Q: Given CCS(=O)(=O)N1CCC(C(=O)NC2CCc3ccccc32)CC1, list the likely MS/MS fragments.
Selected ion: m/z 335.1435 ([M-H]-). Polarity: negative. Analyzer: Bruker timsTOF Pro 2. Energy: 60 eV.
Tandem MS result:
big peaks [>30%]: m/z 79.981; 108.013; 115.055; 115.059
mid-size peaks [5-30%]: m/z 98.060; 125.073
small peaks [<5%]: m/z 201.015
CCS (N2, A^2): 178.3
